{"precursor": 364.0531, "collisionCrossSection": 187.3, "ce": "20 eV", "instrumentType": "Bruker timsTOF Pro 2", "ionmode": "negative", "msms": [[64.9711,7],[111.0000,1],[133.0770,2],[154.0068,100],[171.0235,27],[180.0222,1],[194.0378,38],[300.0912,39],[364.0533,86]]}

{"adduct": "[M-H]-", "neutral_mass": "365.0601", "formula": "C16H16ClN3O3S", "rdbe": "10", "smiles": "O=C(c1cccc(Cl)c1)N1CC(S(=O)(=O)NCc2cccnc2)C1"}
